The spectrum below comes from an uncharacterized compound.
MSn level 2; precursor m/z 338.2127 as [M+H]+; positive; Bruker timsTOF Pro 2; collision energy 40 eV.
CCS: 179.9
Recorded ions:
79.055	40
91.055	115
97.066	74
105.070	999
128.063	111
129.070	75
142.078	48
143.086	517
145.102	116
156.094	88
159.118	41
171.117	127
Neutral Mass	337.2042
Fragments	171.117 C13H15+, 156.094 C12H12+, 145.102 C11H13+, 143.086 C11H11+, 129.070 C10H9+, 128.063 C10H8+, 105.070 C8H9+, 91.055 C7H7+
Diagnostic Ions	91.055 = benzyl/tropylium
Formula	C22H27NO2
Groups	amide; benzene ring
Smiles	Cc1ccccc1C1(CNC(=O)CCc2ccccc2)CCOCC1
